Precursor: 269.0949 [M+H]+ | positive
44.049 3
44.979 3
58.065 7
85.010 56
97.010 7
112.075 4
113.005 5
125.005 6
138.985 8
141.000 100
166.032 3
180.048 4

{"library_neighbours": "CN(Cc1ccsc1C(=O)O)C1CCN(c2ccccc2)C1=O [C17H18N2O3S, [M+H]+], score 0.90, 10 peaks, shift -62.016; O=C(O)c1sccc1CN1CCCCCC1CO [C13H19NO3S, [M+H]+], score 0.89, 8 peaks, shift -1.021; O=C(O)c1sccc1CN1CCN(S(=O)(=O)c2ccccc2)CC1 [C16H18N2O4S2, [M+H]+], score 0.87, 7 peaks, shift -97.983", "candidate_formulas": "C7H17ClN6OS (+1.2 ppm), C12H16N2O3S (-2.0 ppm), C20H12O (-4.4 ppm); 14 CHNOPSFCl formulas within 5 ppm", "formula": "C12H16N2O3S", "smiles": "CC1(C)C(=O)NCCN1Cc1ccsc1C(=O)O", "instrument": "Orbitrap ID-X", "collision_energy": "NCE 60"}
